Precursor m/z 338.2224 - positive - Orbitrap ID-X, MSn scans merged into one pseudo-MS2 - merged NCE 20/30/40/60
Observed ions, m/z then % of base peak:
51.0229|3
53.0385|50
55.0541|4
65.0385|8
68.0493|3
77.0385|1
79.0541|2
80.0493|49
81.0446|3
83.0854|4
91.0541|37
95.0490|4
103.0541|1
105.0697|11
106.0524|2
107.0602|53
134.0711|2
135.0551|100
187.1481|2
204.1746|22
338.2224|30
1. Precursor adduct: [M+H]+
2. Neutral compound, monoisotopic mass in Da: 337.2154
3. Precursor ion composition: C21H28N3O+
4. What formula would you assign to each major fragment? 135.0551 C7H7N2O+; 107.0602 C6H7N2+; 53.0385 C4H5+
5. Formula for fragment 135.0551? C7H7N2O+
6. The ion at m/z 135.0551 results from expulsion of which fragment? C14H21N
7. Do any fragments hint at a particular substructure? 91.0541 = benzyl/tropylium
8. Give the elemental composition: C21H27N3O
9. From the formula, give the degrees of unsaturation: 10
10. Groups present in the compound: amide; benzene ring; imidazole
11. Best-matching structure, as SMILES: O=C(NCC1(Cc2ccccc2)CCCCC1)C1CC1c1c[nH]cn1
